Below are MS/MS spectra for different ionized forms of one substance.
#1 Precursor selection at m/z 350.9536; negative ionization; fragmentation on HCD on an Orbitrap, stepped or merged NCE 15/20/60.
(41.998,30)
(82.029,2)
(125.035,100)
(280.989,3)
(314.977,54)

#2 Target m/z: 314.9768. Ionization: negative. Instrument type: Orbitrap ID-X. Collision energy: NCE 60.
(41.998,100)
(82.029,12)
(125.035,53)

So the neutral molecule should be 315.9842 from 350.9536 as [M+Cl]-; 315.9841 from 314.9768 as [M-H]-.
Elemental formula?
C12H10Cl2N2O2S
Annotated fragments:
from the [M+Cl]- precursor, 314.977 C12H9Cl2N2O2S-, 125.035 C5H5N2O2-, 41.998 CNO-
Give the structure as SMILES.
O=c1cc(CSCc2ccc(Cl)c(Cl)c2)[nH]c(=O)[nH]1
